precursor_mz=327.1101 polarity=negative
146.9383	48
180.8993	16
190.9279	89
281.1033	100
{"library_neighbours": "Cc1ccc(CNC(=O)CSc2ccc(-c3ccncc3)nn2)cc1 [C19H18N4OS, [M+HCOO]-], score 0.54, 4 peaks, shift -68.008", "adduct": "[M+HCOO]-", "neutral_mass": "282.1117", "formula": "C15H14N4O2", "precursor_ion": "C16H15N4O4-", "instrument": "Orbitrap ID-X", "collision_energy": "NCE 15%"}
